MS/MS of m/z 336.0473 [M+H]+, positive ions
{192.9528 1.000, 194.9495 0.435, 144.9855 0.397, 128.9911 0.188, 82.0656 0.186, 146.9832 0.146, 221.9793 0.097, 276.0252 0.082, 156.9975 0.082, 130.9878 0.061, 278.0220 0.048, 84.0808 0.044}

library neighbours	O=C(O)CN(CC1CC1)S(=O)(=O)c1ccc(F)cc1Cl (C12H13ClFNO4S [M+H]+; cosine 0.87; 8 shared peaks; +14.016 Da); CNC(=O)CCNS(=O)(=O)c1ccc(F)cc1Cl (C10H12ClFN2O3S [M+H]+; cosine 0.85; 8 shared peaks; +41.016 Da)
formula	C13H15ClFNO4S
groups	ester, methoxy, sulfonamide, benzene ring, piperidine, aryl fluoride, aryl chloride
smiles	COC(=O)C1CCN(S(=O)(=O)c2ccc(Cl)cc2F)CC1
instrument	Bruker timsTOF Pro 2
collision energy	40 eV
ccs	166.1
